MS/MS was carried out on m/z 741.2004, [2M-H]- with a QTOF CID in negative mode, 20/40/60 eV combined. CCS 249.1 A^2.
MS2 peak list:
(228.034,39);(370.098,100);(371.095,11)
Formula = C16H21NO7S
Fragments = 228.034 C9H10NO4S-
Smiles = O=C(O)C1(CNS(=O)(=O)c2ccc3c(c2)OCCCO3)CCOCC1
